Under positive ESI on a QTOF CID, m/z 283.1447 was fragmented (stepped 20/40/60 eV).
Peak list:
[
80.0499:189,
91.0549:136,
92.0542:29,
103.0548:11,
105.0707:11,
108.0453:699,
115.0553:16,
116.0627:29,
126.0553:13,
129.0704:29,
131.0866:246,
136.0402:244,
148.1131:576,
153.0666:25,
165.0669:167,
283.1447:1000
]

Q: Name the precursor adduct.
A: [M+H]+
Q: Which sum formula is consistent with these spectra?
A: C17H18N2O2
Q: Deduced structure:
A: Cc1ccc(O)c(C(=O)N2CCC(c3ccccc3)C2)n1
